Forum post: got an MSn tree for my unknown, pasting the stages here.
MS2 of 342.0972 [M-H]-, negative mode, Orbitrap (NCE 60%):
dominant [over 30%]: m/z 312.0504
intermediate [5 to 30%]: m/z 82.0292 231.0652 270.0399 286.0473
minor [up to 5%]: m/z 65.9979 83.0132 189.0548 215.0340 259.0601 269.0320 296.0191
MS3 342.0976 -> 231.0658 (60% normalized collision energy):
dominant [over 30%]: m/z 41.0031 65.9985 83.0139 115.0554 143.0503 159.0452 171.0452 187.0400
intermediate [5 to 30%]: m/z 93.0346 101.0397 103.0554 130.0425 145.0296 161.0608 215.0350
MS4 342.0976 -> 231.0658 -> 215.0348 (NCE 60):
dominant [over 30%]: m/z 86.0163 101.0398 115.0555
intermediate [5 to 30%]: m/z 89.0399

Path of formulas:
C18H16NO6- -(C5H5NO2)-> C13H11O4- -(CH4)-> C12H7O4-
FORMULA	C18H17NO6
CLASS	Benzenoids / Benzene and substituted derivatives
NP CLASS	Polyketides / Aromatic polyketides
SMILES	CC(=O)c1c(O)c(C)c(O)c2c1OC1=CC(=O)C(=C(C)N)C(=O)C12C
NAME	Usenamine A
